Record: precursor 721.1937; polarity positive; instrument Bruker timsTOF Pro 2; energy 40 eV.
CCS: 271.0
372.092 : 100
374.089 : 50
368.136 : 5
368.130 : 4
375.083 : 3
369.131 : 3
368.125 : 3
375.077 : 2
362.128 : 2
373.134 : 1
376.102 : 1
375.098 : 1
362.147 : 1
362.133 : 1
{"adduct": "[2M+Na]+", "neutral_mass": "349.1016", "formula": "C17H20ClN3OS"}
